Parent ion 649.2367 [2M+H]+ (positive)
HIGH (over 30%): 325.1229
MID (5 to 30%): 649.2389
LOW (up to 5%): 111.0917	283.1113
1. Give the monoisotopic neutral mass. 324.1144
2. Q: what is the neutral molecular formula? C15H20N2O4S
3. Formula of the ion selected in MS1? C30H41N4O8S2+
4. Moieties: lactam, sulfonamide, benzene ring
5. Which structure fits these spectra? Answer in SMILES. CC1CC(=O)NCCN1S(=O)(=O)c1ccc2c(c1)CCCO2
6. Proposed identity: 1-(3,4-dihydro-2H-1-benzopyran-6-sulfonyl)-7-methyl-1,4-diazepan-5-one
7. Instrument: Bruker timsTOF Pro 2
8. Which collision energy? 20 eV
9. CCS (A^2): 247.9
